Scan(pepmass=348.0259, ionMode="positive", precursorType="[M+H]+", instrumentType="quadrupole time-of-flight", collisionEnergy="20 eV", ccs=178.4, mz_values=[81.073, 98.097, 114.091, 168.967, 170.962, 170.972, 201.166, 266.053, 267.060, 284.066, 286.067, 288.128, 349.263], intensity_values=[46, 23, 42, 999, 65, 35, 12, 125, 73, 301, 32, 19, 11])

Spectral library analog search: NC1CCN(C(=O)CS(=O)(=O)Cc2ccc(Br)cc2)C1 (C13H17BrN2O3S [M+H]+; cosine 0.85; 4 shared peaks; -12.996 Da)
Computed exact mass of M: 347.0191
Which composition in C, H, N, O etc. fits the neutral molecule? C13H18BrNO3S
Main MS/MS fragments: 114.091 C6H12NO+
Any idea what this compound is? 1-(4-bromophenyl)-N-(2-hydroxycyclohexyl)methanesulfonamide
Elucidated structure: O=S(=O)(Cc1ccc(Br)cc1)NC1CCCCC1O
